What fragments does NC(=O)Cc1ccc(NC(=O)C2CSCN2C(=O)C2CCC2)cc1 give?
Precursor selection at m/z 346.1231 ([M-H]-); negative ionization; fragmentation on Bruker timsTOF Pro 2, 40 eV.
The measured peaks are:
# Dominant, over 30%
84.9756 [C3HOS-],149.0724 [C8H9N2O-],218.0936 [C11H12N3O2-],235.0553 [C11H11N2O2S-]
# Intermediate, 5 to 30%
97.0661 [C6H9O-],110.0248,115.0226 [C5H7OS-],124.0767 [C7H10NO-],138.0563 [C7H8NO2-],142.0333 [C6H8NOS-],231.1137 [C13H15N2O2-]
# Minor, up to 5%
203.0832 [C11H11N2O2-]
